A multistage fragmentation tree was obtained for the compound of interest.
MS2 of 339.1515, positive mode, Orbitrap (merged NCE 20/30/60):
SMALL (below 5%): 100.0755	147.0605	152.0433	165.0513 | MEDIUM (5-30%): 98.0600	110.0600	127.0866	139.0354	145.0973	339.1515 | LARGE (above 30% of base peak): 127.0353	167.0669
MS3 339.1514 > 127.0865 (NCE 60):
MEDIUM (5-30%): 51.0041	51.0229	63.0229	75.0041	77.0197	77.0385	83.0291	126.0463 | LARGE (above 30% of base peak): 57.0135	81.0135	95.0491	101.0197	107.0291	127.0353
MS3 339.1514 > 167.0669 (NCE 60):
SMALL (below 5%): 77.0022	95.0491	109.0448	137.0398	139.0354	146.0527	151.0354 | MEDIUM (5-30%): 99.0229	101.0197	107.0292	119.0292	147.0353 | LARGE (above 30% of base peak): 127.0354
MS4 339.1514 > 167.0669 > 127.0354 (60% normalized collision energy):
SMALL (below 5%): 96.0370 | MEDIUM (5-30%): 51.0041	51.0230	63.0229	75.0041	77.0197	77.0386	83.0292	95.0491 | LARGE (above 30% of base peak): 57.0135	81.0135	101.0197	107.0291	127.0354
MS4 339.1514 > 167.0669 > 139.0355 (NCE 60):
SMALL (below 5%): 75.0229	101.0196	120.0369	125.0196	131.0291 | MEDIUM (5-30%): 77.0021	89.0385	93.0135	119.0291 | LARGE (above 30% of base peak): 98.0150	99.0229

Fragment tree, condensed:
C17H21F2N2O3+ -(C11H10F2O2)-> C6H11N2O+
C17H21F2N2O3+ -(C7H12N2O3)-> C10H9F2+ -(C3H4)-> C7H5F2+
C17H21F2N2O3+ -(C7H12N2O3)-> C10H9F2+ -(C2H4)-> C8H5F2+
- Which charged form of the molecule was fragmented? [M+H]+
- What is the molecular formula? C17H20F2N2O3
- Resolved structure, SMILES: NC(=O)C1(O)CCN(C(=O)C2(c3ccc(F)cc3F)CCC2)CC1
